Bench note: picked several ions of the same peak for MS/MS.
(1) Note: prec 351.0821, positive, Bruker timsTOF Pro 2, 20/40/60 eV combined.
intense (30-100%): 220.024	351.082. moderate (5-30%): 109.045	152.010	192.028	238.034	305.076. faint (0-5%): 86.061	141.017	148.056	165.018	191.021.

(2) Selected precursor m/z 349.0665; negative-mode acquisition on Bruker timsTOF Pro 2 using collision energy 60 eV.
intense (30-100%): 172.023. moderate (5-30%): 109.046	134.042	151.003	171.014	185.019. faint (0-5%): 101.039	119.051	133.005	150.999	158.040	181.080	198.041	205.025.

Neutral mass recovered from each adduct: 350.0748 from 351.0821 as [M+H]+, 350.0738 from 349.0665 as [M-H]-.
{"formula": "C16H15FN2O4S", "fragments": "from the [M+H]+ precursor, 305.076 C15H14FN2O2S+, 220.024 C11H7FNOS+, 192.028 C10H7FNS+, 109.045 C7H6F+, 86.061 C4H8NO+", "smiles": "C1(C(=O)O)CN(C(=O)c2csc(Cc3ccccc3F)n2)CCO1"}
